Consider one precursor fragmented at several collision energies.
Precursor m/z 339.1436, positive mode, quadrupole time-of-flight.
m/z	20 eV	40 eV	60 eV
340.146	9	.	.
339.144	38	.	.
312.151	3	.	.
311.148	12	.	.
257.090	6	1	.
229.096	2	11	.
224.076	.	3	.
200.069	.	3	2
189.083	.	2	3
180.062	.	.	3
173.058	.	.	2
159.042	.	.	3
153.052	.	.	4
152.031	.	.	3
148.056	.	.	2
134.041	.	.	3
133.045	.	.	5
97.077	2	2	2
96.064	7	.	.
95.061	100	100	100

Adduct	[M+H]+
Fragments	311.148 C15H18F3N4+; 229.096 C11H12F3N2+
Formula	C16H17F3N4O
Smiles	c1ccc(C(F)(F)F)c(C2C(=O)NCCN2Cc2nccn2C)c1
